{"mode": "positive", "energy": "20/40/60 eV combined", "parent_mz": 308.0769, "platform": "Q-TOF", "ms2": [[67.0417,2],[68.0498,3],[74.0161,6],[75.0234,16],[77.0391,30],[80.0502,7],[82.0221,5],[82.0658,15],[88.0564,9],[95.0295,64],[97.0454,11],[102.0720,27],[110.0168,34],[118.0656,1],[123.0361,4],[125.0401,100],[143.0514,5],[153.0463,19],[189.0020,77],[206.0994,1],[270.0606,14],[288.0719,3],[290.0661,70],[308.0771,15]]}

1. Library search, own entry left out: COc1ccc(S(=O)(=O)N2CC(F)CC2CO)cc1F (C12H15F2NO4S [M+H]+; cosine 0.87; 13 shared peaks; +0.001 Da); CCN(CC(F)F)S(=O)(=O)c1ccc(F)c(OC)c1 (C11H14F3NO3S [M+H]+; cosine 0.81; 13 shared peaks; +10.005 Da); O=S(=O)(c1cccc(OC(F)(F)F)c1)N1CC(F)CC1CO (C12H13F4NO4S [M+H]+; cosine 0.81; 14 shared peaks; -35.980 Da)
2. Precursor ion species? [M+H]+
3. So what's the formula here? C12H15F2NO4S
4. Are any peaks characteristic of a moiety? 77.0391 = phenyl
5. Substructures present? alcohol, methoxy, sulfonamide, benzene ring, pyrrolidine, aryl fluoride
6. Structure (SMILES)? COc1cc(S(=O)(=O)N2CC(F)CC2CO)ccc1F
7. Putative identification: [(2S,4S)-4-fluoro-1-(4-fluoro-3-methoxybenzenesulfonyl)pyrrolidin-2-yl]methanol
